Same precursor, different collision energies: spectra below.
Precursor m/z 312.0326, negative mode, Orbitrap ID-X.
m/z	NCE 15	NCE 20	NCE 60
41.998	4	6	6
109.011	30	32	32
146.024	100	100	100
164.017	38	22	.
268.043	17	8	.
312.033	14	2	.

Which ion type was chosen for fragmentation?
[M-H]-
Peak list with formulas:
268.043 C15H10NO2S-, 164.017 C8H6NOS-, 146.024 C8H4NO2-
Assigned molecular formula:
C16H11NO4S
Report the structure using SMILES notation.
O=C(O)c1ccccc1SCN1C(=O)c2ccccc2C1=O
What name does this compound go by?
2-{[(1,3-dioxo-1,3-dihydro-2H-isoindol-2-yl)methyl]sulfanyl}benzoic acid
